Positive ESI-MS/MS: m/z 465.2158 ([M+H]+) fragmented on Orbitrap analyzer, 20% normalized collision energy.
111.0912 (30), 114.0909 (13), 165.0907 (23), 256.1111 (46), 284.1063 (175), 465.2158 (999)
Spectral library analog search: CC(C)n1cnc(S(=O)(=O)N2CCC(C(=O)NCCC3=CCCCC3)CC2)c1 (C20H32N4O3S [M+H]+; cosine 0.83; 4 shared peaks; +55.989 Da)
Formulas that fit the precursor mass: C15H29FN10O4S (+1.6 ppm), C22H32N4O5S (-1.8 ppm), C22H35ClF2N2O2S (+2.0 ppm), C30H28N2O3 (-3.2 ppm); 108 CHNOPSFCl formulas within 5 ppm
Elemental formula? C22H32N4O5S
Substructure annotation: amide; methoxy; sulfonamide; benzene ring; piperidine; imidazole
Structure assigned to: N-[2-(3,4-DIMETHOXYPHENYL)ETHYL]-1-{[1-(PROPAN-2-YL)-1H-IMIDAZOL-4-YL]SULFONYL}PIPERIDINE-4-CARBOXAMIDE
Annotation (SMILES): COc1ccc(CCNC(=O)C2CCN(S(=O)(=O)c3cn(C(C)C)cn3)CC2)cc1OC
